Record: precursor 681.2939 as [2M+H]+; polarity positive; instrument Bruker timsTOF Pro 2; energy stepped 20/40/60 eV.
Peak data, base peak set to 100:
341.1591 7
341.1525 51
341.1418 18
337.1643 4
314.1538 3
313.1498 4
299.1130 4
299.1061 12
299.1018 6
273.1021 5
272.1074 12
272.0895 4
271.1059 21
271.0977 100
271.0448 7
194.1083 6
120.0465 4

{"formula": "C17H17FN6O", "smiles": "CC(C)n1nnnc1-c1ccc(NC(=O)Cc2cccnc2)cc1F"}
